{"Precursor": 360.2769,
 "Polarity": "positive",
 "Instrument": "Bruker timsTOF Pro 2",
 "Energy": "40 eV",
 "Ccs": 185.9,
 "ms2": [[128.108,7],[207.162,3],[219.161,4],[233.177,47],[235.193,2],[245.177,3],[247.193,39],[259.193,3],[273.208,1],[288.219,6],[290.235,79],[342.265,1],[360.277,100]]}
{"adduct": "[M+H]+", "neutral_mass": "359.2685", "precursor_ion": "C20H34N5O+", "fragments": "290.235 C16H28N5+; 247.193 C14H23N4+; 233.177 C13H21N4+", "formula": "C20H33N5O", "rdbe": "7", "groups": "amide; aniline nitrogen; piperidine; pyrimidine", "smiles": "CC(C)C(=O)N1CCCN(c2nccc(N3CCCC(C)(C)C3)n2)CC1", "name": "1-{4-[4-(3,3-dimethylpiperidin-1-yl)pyrimidin-2-yl]-1,4-diazepan-1-yl}-2-methylpropan-1-one"}
